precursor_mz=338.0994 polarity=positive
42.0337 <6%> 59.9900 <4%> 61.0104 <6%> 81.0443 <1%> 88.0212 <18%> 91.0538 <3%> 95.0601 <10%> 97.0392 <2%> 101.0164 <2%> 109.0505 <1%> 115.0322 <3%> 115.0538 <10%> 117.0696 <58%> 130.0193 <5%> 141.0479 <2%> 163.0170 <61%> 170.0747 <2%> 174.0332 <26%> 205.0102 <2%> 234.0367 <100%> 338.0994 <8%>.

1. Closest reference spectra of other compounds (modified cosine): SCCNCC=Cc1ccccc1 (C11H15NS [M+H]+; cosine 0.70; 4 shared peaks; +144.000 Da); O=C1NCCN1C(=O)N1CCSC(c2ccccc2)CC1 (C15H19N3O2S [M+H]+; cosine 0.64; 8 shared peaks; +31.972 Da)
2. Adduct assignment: [M+H]+
3. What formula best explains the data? C15H19N3O2S2
4. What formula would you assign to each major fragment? 234.0367 C7H12N3O2S2+, 174.0332 C5H8N3O2S+, 117.0696 C9H9+, 115.0538 C9H7+, 88.0212 C3H6NS+, 61.0104 C2H5S+, 59.9900 CH2NS+, 42.0337 C2H4N+
5. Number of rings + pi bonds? 8
6. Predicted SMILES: Cn1cnc(S(=O)(=O)N2CCSC(c3ccccc3)CC2)c1
7. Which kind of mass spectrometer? Orbitrap ID-X
8. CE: stepped or merged NCE 20/30/60
